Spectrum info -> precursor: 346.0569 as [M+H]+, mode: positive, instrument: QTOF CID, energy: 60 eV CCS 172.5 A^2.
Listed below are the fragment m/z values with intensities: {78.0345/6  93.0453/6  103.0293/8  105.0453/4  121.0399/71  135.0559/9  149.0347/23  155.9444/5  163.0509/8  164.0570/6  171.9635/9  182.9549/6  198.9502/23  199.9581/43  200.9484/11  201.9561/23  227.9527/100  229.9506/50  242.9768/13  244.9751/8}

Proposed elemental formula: C13H17BrFN3O2
Canonical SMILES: Brc1c(OC)ncc(NC(=O)N2CCC(CF)C2)c1C
